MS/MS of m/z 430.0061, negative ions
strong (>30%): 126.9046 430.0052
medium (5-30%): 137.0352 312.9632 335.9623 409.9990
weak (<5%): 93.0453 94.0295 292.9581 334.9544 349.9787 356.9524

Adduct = [M-H]-
Formula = C15H15FIN3O3
Neutral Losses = FH (hydrogen fluoride) to 409.9990
Class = Pyridinecarboxylic acids and derivatives
Smiles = O=C(NCC(O)CO)c1ccncc1Nc1ccc(I)cc1F
Name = Pimasertib
Instrument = Orbitrap ID-X
Collision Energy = stepped or merged NCE 20/30/60
